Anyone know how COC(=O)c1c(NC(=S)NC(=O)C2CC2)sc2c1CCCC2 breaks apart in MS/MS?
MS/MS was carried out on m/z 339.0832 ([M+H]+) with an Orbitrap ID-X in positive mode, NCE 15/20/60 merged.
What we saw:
mz,intensity,formula
339.0801,31,
307.0566,100,C14H15N2O2S2+
254.0301,13,C11H12NO2S2+
239.0306,46,C10H11N2OS2+
222.0043,64,C10H8NOS2+
212.0737,23,C10H14NO2S+
180.0476,43,C9H10NOS+
69.0333,77,C4H5O+
